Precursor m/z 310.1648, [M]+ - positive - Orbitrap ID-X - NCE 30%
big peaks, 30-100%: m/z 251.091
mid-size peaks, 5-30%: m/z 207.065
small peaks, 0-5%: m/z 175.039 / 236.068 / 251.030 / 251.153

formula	C16H24NO5+
neutral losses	C3H9N (trimethylamine) to 251.091
smiles	COc1cc(C=CC(=O)OCC[N+](C)(C)C)cc(OC)c1O
name	sinapine iodide
reported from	Arabidopsis thaliana, Brassica napus, Isatis quadrialata, Brassica rapa, among others
